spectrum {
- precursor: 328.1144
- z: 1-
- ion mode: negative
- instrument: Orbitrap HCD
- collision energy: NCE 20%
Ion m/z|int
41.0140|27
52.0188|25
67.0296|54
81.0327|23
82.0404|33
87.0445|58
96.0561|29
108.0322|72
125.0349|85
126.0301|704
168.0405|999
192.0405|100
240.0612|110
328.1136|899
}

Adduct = [M-H]-
Neutral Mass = 329.1223
Formula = C13H19N3O7
Class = Nucleosides, nucleotides, and analogues > Pyrimidine nucleosides
Smiles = CC(C)C(=O)OCC1OC(n2ccc(NO)nc2=O)C(O)C1O
